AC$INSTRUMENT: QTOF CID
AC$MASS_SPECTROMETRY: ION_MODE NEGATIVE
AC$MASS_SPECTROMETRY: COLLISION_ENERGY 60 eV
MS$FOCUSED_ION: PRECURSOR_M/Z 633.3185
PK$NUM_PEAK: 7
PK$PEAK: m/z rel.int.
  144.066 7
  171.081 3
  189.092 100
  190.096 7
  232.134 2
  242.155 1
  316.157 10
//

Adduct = [2M-H]-
Formula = C18H23NO4
Precursor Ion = C36H45N2O8-
Fragments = 316.157 C18H22NO4-; 189.092 C12H13O2-; 144.066 C6H10NO3-
Smiles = O=C(O)CC1CN(C(=O)CC2CCc3ccccc3C2)CCO1
